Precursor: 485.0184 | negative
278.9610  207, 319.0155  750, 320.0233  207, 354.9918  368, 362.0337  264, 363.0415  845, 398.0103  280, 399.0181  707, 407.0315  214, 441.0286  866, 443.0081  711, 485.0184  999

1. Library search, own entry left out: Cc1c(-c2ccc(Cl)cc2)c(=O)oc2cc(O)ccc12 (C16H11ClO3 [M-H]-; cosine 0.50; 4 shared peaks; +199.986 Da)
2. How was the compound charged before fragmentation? [M-H]-
3. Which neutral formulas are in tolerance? C19H18Cl2FN4O2PS (+1.6 ppm), C18H17Cl2FN6OS2 (-2.0 ppm), C24H16Cl2O7 (-3.4 ppm), C13H19N4O10PS2 (-4.8 ppm), C15H19O14PS (+4.9 ppm); 272 CHNOPSFCl formulas within 5 ppm
4. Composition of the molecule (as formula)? C24H16Cl2O7
5. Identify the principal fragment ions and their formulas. 443.0081 C22H13Cl2O6-, 441.0286 C23H15Cl2O5-, 363.0415 C21H12ClO4-
6. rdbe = 16
7. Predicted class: Organoheterocyclic compounds > Benzopyrans > 1-benzopyrans
8. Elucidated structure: CC(=O)Oc1cc2c(cc1Cl)C(c1ccccc1C(=O)O)c1cc(Cl)c(OC(C)=O)cc1O2
9. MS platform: Orbitrap ID-X, MSn scans merged into one pseudo-MS2
10. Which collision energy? stepped or merged NCE 20/30/40/60
